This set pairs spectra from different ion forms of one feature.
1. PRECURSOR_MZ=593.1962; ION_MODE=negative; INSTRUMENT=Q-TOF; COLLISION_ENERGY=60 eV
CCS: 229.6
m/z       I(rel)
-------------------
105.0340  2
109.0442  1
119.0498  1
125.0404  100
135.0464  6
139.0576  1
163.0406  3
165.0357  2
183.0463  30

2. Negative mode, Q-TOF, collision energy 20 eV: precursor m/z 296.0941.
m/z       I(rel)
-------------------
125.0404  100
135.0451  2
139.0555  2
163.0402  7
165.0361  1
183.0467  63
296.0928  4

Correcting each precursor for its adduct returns 297.1017 from 593.1962 as [2M-H]-; 297.1014 from 296.0941 as [M-H]-.
Formula: C14H16FNO5
Fragments: from the [M-H]- precursor, 125.0404 C7H6FO-
Smiles: Cc1ccc(F)c(OCC(=O)N2CCOCC2C(=O)O)c1
